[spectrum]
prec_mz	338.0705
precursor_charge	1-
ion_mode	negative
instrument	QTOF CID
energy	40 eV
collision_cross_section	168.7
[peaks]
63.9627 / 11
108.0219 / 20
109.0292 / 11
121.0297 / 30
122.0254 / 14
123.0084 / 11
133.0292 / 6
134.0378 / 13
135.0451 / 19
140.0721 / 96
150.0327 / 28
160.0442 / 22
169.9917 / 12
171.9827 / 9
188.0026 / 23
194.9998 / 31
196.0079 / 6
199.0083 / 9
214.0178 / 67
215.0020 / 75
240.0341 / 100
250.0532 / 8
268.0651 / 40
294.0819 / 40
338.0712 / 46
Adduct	[M-H]-
Formula	C15H17NO6S
Groups	carboxylic acid, sulfonamide, benzene ring, pyrrolidine
Smiles	O=C(O)C1CC2CCC1N2S(=O)(=O)c1cccc2c1OCCO2
